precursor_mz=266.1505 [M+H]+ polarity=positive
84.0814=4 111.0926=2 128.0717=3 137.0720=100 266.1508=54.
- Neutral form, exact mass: 265.1426
- Anyone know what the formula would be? C13H19N3O3
- What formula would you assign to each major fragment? 137.0720 C7H9N2O+, 128.0717 C6H10NO2+, 84.0814 C5H10N+
- Rings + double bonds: 6
- Deduced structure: Cc1nn(C)c(C)c1C(=O)N1CCC(C)(C(=O)O)C1
- Can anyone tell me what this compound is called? 3-methyl-1-(1,3,5-trimethyl-1H-pyrazole-4-carbonyl)pyrrolidine-3-carboxylic acid
- Which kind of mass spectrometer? Bruker timsTOF Pro 2
- Energy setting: stepped 20/40/60 eV
- Collision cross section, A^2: 160.3
